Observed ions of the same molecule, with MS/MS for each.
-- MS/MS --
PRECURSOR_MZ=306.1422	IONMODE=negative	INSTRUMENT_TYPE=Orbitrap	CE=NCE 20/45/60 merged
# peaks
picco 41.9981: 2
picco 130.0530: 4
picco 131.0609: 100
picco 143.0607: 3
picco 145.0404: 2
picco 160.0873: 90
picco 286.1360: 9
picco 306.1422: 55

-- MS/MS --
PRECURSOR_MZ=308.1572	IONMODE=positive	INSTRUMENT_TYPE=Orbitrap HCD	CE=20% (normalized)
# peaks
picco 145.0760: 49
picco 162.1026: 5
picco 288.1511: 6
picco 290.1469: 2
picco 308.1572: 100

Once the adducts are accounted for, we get 307.1495 from 306.1422 as [M-H]-, 307.1499 from 308.1572 as [M+H]+.
{"formula": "C16H19F2N3O", "fragments": "from the [M+H]+ precursor, 288.1511 C16H19FN3O+; 162.1026 C9H12N3+; 145.0760 C9H9N2+", "smiles": "O=C(NCCc1nc2ccccc2[nH]1)C1CCCC(F)(F)C1"}
